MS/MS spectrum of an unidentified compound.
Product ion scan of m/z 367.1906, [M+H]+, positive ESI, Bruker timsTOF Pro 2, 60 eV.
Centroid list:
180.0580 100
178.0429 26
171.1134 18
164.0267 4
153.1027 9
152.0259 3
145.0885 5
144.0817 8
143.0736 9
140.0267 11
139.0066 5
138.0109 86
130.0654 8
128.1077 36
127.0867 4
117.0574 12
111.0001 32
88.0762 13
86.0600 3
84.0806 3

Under [M+H]+, neutral M equals 367.1906 - 1.0073 = 366.1833 Da.
Searched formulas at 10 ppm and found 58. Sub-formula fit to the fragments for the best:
C18H27ClN4O2 +2.9 ppm, 100%
C17H27N4O3P +3.4 ppm, 100%
C16H23FN6O3 +4.8 ppm, 100%
Coverage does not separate C18H27ClN4O2 from C17H27N4O3P; the formula is C18H27ClN4O2 (+2.9 ppm, RDBE 7).
Working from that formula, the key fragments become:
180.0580 C10H11ClN+, loss of C8H17N3O2
178.0429 C10H9ClN+, loss of C8H19N3O2
138.0109 C7H5ClN+, loss of C11H23N3O2
128.1077 C7H14NO+, loss of C11H14ClN3O
111.0001 C6H4Cl+, loss of C12H24N4O2
Parts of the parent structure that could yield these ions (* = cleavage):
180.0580 *C1CCN(c2ccc(Cl)cc2)C1
178.0429 *C1CCN(c2ccc(Cl)cc2)C1
128.1077 *CC(C)N1CCOCC1
111.0001 *c1ccc(Cl)cc1
So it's CC(CNC(=O)NC1CCN(c2ccc(Cl)cc2)C1)N1CCOCC1, which fits C18H27ClN4O2.
